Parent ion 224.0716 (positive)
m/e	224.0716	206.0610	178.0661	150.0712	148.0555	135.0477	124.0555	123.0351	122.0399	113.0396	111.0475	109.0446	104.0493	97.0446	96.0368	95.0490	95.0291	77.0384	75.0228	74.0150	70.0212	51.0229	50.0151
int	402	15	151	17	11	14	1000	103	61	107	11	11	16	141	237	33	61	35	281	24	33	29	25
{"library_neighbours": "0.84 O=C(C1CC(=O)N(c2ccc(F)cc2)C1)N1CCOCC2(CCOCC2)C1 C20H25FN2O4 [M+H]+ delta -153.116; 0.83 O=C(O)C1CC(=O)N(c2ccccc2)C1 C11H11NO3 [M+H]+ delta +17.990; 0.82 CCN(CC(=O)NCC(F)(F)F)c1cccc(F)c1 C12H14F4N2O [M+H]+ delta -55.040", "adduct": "[M+H]+", "candidate_formulas": "C9H12F3NS (+0.3 ppm), C11H10FNO3 (-0.7 ppm), C7H9N7S (+1.4 ppm), C6H11ClFN5O (+3.2 ppm), C14H9NO2 (+4.5 ppm); 7 CHNOPSFCl formulas within 5 ppm", "formula": "C11H10FNO3", "fragments": "178.0661 C10H9FNO+, 124.0555 C7H7FN+, 122.0399 C7H5FN+, 97.0446 C6H6F+, 96.0368 C6H5F+, 95.0291 C6H4F+, 77.0384 C6H5+, 75.0228 C6H3+", "rdbe": "7", "smiles": "O=C(O)C1CC(=O)N(c2ccc(F)cc2)C1", "instrument": "Orbitrap ID-X, MSn scans merged into one pseudo-MS2", "collision_energy": "merged NCE 20/30/40/60"}
